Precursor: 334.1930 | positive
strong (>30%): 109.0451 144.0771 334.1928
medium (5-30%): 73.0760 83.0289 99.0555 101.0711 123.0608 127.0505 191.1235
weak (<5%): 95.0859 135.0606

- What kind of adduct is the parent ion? [M+H]+
- Exact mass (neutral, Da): 333.1853
- what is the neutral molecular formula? C18H24FN3O2
- Hallmark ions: 109.0451 = fluorobenzyl
- Report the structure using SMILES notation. O=C1CN(C(=O)NCC2(c3ccc(F)cc3)CCCCC2)CCN1
- MS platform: Bruker timsTOF Pro 2
- Collision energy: 20/40/60 eV combined
- CCS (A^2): 180.4
